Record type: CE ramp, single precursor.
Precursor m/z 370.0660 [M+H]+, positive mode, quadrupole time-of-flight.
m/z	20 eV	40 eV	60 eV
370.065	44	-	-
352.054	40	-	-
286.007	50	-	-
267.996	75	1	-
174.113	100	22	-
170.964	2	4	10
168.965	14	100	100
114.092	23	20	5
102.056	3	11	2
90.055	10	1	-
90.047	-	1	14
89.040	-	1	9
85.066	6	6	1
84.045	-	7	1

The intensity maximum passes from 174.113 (C8H16NO3+) at low energy to 168.965 (C7H6Br+) at high energy.
- Annotate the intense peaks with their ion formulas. 352.054 C16H19BrNO3+; 286.007 C11H13BrNO3+; 267.996 C11H11BrNO2+; 174.113 C8H16NO3+; 168.965 C7H6Br+; 114.092 C6H12NO+; 102.056 C4H8NO2+; 90.047 C7H6+
- Which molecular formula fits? C16H20BrNO4
- Which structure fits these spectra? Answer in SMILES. O=C(O)CCN(C(=O)Cc1cccc(Br)c1)C1CCOCC1
